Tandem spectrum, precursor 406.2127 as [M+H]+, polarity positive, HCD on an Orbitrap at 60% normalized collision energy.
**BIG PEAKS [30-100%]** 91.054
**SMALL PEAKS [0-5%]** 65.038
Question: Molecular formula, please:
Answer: C24H27N3O3
Question: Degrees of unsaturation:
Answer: 13
Question: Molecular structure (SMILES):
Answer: CC(C)(COCc1ccccc1)NC(=O)Nc1ccc(=O)n(Cc2ccccc2)c1
